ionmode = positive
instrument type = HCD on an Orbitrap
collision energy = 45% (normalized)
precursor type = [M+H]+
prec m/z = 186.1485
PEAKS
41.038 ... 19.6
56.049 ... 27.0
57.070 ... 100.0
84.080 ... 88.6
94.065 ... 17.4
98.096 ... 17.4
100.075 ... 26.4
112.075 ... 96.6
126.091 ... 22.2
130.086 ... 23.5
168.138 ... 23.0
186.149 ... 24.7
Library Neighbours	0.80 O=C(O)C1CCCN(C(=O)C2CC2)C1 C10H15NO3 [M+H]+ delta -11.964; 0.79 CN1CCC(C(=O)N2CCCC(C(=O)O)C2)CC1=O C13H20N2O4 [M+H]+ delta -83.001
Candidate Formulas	C10H19NO2 (-1.9 ppm)
Formula	C10H19NO2
Fragments	112.075 C6H10NO+; 100.075 C5H10NO+; 84.080 C5H10N+; 57.070 C4H9+; 56.049 C3H6N+
